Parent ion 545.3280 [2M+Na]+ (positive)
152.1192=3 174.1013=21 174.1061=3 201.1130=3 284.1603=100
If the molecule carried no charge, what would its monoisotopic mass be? 261.1702
Formula: C12H19N7
Annotate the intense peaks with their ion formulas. 284.1603 C12H19N7Na+, 174.1013 C8H13N3Na+
Q: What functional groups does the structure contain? secondary amine; pyrazole
Output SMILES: Cc1cnn(CC(C)NCc2nnnn2C2CC2)c1
Instrument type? Bruker timsTOF Pro 2
CE: 20/40/60 eV combined
Collision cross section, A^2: 227.6
